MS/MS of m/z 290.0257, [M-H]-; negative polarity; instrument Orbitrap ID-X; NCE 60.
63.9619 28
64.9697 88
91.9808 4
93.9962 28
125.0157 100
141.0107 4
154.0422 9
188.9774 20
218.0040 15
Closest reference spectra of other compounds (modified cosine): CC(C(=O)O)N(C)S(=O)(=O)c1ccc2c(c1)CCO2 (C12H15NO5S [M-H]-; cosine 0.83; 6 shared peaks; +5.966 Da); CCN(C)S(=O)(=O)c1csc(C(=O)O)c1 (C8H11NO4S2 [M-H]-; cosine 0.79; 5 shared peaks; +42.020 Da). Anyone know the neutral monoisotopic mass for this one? 291.0332. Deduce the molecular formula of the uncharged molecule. C11H14ClNO4S. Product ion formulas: 218.0040 C8H9ClNO2S-; 188.9774 C7H6ClO2S-; 125.0157 C7H6Cl-; 93.9962 CH4NO2S-; 91.9808 CH2NO2S-; 64.9697 HO2S-; 63.9619 O2S-. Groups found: carboxylic acid; sulfonamide; benzene ring; aryl chloride. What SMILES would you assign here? Cc1ccc(Cl)cc1S(=O)(=O)N(C)C(C)C(=O)O.
